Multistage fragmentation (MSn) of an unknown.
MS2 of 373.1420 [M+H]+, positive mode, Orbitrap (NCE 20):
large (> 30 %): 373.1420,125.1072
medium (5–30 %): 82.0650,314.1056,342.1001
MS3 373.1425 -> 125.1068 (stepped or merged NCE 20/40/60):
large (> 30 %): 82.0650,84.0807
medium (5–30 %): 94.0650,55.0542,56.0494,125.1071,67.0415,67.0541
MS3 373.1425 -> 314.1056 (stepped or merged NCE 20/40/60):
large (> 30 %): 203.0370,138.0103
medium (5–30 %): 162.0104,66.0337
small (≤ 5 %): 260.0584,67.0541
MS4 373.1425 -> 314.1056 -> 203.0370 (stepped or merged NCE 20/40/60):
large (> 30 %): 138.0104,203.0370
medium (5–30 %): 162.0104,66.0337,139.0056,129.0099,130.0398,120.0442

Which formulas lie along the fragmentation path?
C19H22ClN4O2+ -(C12H9ClN2O2)-> C7H13N2+
C19H22ClN4O2+ -(C2H5NO)-> C17H17ClN3O+ -(C6H9NO)-> C11H8ClN2+
{"formula": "C19H21ClN4O2", "smiles": "CNC(=O)C1CCN(C(=O)c2cc(C)nc(-c3ccc(Cl)cc3)n2)CC1"}
